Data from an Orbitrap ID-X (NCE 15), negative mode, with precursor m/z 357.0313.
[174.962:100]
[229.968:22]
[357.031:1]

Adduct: [M-H]-
Candidate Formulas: C20H7FN2O4 (-1.1 ppm), C14H15ClN2O5S (-1.2 ppm), C13H21ClFO2PS2 (-2.1 ppm); 83 CHNOPSFCl formulas within 5 ppm
Formula: C14H15ClN2O5S
Smiles: O=C(O)c1ccc(S(=O)(=O)N2CC(=O)N(CC3CC3)C2)cc1Cl
Name: 2-chloro-4-{[3-(cyclopropylmethyl)-4-oxoimidazolidin-1-yl]sulfonyl}benzoic acid
